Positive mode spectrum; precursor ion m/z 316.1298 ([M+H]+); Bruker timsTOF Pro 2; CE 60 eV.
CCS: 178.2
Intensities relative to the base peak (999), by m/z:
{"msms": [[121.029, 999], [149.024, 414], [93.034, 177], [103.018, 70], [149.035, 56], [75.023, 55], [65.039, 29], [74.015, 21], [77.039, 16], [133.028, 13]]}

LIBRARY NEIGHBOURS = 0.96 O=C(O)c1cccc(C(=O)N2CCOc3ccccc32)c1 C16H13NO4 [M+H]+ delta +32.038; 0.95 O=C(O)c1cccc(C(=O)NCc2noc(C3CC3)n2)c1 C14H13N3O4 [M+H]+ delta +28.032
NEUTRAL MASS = 315.1219
FORMULA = C16H17N3O4
SMILES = Cc1noc(C2CCN(C(=O)c3cccc(C(=O)O)c3)CC2)n1
